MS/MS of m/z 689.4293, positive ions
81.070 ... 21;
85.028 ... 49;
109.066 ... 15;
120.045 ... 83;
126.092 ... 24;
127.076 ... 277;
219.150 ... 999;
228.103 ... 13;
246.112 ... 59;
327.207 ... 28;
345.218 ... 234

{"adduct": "[2M+H]+", "neutral_mass": "344.2100", "formula": "C20H28N2O3", "smiles": "C1CCCCN(C(=O)c2ccc(NC(=O)CCC3CCCO3)cc2)C1", "instrument": "Bruker timsTOF Pro 2", "collision_energy": "60 eV", "ccs": "270.8"}
